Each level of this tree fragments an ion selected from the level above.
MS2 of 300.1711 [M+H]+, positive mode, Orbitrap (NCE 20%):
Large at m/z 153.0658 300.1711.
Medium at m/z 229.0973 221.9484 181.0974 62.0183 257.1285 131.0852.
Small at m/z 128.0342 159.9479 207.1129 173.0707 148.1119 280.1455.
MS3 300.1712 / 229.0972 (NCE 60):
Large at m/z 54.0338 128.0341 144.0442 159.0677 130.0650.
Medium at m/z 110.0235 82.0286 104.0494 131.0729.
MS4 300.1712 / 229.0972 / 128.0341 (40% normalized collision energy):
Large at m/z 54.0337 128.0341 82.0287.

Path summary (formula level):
C17H22N3O2+, minus C4H9N gives C13H13N2O2+
What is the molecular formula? C17H21N3O2. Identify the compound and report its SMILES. C1CN(c2ccccc2)CC(CC)N1C(=O)c1coc(C)n1.
